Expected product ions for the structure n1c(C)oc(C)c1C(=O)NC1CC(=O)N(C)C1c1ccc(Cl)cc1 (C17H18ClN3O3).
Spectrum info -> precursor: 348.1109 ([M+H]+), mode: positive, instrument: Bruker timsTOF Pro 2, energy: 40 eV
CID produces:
**above 30% of base peak** 124.0396 [C6H6NO2+]	208.0527 [C11H11ClNO+]
**5-30%** 115.0548 [C9H7+]	151.0315 [C9H8Cl+]	163.0507 [C8H7N2O2+]	173.0842	180.0580 [C10H11ClN+]	275.0590 [C14H12ClN2O2+]
